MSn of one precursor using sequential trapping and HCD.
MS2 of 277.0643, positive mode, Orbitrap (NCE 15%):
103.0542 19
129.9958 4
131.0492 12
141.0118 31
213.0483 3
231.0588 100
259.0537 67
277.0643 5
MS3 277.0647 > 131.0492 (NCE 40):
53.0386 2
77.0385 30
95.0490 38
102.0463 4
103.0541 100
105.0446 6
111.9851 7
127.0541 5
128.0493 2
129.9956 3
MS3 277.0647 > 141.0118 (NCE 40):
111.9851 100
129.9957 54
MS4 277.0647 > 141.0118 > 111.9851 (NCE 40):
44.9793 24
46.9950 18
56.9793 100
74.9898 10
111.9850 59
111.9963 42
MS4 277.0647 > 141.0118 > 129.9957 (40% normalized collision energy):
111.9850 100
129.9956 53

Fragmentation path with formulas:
C13H13N2O3S+ -(C4H6N2O2S)-> C9H7O+
C13H13N2O3S+ -(C8H8O2)-> C5H5N2OS+ -(CH3N)-> C4H2NOS+
Adduct: [M+H]+
Formula: C13H12N2O3S
Smiles: O=C(NCC(C(=O)O)c1ccccc1)c1cscn1
